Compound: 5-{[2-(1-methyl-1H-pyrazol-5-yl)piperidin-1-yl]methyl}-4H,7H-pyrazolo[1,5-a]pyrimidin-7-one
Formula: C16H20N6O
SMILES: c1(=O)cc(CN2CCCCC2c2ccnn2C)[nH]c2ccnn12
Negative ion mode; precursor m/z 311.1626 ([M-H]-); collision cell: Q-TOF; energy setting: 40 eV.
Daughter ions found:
#1 147.044 : 999
#2 229.110 : 992
#3 311.164 : 329
#4 201.081 : 135
#5 118.030 : 67
#6 175.063 : 53
#7 173.109 : 45
#8 92.051 : 40
#9 120.045 : 31
CCS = 175.9
